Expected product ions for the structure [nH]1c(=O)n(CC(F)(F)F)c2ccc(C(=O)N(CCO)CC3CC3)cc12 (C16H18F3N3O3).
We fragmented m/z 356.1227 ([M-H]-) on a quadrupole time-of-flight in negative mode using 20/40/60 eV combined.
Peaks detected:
'184.052' '11'
'224.082' '12' = C13H10N3O-
'288.112' '7'
'288.117' '19'
'336.117' '100' = C16H16F2N3O3-
'356.123' '48' = C16H17F3N3O3-
CCS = 190.1
